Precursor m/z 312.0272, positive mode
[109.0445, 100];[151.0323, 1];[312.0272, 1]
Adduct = [M+H]+
Candidate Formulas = C12H10FN3O2S2 (+0.2 ppm), C9H7Cl2N9 (-0.7 ppm), C6H16Cl2FN5S2 (-2.9 ppm), C14H6ClN5O2 (-3.5 ppm); 41 CHNOPSFCl formulas within 5 ppm
Formula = C12H10FN3O2S2
Diagnostic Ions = 109.0445 = fluorobenzyl
Groups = carbamate, thioether, benzene ring, aryl fluoride
Name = 3-{5-[(4-fluorobenzyl)sulfanyl]-1,3,4-thiadiazol-2-yl}-1,3-oxazolidin-2-one
Smiles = O=C1OCCN1c1nnc(SCc2ccc(F)cc2)s1
Instrument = Orbitrap ID-X
Collision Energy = NCE 30
